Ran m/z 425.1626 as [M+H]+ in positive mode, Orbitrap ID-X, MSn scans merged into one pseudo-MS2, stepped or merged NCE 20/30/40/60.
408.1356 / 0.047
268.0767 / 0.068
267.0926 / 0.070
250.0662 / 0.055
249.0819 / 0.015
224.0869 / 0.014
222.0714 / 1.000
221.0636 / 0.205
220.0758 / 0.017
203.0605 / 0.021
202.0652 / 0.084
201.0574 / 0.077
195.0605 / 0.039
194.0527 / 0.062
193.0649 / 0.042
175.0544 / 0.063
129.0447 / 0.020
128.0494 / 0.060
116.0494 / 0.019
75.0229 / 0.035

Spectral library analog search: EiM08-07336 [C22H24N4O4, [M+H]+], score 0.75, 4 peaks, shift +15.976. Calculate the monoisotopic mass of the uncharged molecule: 424.1547. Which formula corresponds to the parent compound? C22H21FN4O4. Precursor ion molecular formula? C22H22FN4O4+. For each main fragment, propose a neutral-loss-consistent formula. 267.0926 C16H12FN2O+, 222.0714 C15H9FN+, 221.0636 C15H8FN+, 202.0652 C15H8N+, 128.0494 C9H6N+. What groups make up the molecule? carboxylic acid; amide; urea; benzene ring; pyridine; aryl fluoride. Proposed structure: NC(=O)NCCCC(NC(=O)c1cc(-c2ccc(F)cc2)nc2ccccc12)C(=O)O. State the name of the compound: EiM08-22274.
